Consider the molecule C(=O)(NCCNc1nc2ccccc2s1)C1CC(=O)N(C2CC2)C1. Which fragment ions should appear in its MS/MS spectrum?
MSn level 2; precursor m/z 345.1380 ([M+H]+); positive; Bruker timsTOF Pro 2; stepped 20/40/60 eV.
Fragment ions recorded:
-----
70.0656 = 0.13
98.0607 = 0.06
109.0115 = 0.06
110.0614 = 0.03
124.0227 = 0.04
126.0558 = 0.23
136.0225 = 0.05
138.0558 = 0.05
150.0369 = 0.07
151.0335 = 0.28
177.0492 = 0.33
179.0448 = 0.02
195.1130 = 0.03
230.0748 = 0.06
258.0699 = 0.10
270.0697 = 0.04
276.0806 = 0.13
288.0804 = 0.09
327.1275 = 0.06
345.1387 = 1.00
-----
Ion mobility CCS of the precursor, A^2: 175.0
